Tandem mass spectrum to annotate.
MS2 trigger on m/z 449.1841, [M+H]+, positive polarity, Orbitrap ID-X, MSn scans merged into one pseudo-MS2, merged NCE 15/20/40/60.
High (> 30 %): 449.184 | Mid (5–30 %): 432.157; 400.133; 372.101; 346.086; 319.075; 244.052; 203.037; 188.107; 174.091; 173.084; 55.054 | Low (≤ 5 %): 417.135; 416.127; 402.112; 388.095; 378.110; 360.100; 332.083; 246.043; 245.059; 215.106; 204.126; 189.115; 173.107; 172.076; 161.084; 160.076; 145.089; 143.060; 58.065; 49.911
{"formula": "C24H25ClN6O", "smiles": "COc1cc(N2CCC(N)CC2)ccc1Nc1ncc(Cl)c(-c2c[nH]c3ccccc23)n1"}
